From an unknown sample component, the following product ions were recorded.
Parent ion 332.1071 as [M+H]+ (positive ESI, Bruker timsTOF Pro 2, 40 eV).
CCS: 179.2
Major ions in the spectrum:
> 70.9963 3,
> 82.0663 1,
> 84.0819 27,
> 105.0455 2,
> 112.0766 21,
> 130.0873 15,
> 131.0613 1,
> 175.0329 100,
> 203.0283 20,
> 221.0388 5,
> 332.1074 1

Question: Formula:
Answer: C16H17N3O3S
Question: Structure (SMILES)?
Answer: CC1(C(=O)O)CCN(C(=O)Cc2csc(-c3cccnc3)n2)C1
